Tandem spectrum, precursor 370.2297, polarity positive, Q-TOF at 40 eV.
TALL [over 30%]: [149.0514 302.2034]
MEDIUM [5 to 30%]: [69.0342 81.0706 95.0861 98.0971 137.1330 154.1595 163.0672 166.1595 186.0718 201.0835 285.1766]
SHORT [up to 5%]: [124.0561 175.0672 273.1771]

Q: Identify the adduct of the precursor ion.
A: [M+H]+
Q: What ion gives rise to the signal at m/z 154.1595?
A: C10H20N+
Q: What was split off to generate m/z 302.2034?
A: C4H4O
Q: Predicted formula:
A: C22H28FN3O
Q: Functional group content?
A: amide; aniline nitrogen; nitrile; benzene ring; piperidine; aryl fluoride
Q: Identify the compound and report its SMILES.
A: N#Cc1c(F)cccc1N1CCC(C2CCCCCN2C(=O)C2CC2)CC1
